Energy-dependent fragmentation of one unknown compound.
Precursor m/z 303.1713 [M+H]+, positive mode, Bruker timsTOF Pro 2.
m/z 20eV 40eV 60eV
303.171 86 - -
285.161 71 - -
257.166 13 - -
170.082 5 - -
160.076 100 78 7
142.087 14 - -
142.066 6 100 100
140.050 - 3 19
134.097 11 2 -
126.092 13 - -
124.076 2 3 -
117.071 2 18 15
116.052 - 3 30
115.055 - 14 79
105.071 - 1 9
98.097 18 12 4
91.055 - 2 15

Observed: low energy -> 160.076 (C10H10NO+) base peak; high energy -> 142.066 (C10H8N+) base peak.
Fragment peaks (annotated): 285.161 C17H21N2O2+, 257.166 C16H21N2O+, 160.076 C10H10NO+, 142.087 C7H12NO2+, 142.066 C10H8N+, 140.050 C10H6N+, 134.097 C9H12N+, 126.092 C7H12NO+. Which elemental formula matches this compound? C17H22N2O3. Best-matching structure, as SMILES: CC1(C(=O)O)CCCN(C(=O)N2CCc3ccccc3C2)C1. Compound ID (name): 3-methyl-1-(1,2,3,4-tetrahydroisoquinoline-2-carbonyl)piperidine-3-carboxylic acid.
